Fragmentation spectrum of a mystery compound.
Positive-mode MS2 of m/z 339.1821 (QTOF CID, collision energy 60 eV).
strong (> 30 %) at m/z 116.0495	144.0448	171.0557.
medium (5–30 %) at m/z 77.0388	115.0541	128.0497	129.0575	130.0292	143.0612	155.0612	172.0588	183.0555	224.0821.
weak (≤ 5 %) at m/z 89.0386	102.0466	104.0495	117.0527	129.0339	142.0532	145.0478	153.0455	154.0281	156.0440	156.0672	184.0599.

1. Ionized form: [M+H]+
2. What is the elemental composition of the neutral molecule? C19H22N4O2
3. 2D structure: C1(CN(C)C(=O)c2cnn(CCC#N)c2-c2ccccc2)CCOC1
